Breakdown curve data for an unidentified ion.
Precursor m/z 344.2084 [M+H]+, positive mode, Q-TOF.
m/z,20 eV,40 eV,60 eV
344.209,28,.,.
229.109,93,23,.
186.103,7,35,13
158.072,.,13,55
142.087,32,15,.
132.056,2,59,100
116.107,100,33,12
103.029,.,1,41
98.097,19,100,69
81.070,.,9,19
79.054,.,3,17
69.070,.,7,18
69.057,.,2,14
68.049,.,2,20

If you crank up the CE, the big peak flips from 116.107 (C6H14NO+) to 132.056 (C7H6N3+).
Annotate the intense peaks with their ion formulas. 229.109 C12H13N4O+; 186.103 C11H12N3+; 158.072 C9H8N3+; 142.087 C7H12NO2+; 132.056 C7H6N3+; 116.107 C6H14NO+; 103.029 C6H3N2+; 98.097 C6H12N+. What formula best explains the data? C18H25N5O2. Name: N-[1-(5-cyanopyridin-2-yl)piperidin-4-yl]-3-(1-hydroxyethyl)pyrrolidine-1-carboxamide. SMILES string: CC(O)C1CCN(C(=O)NC2CCN(c3ccc(C#N)cn3)CC2)C1.
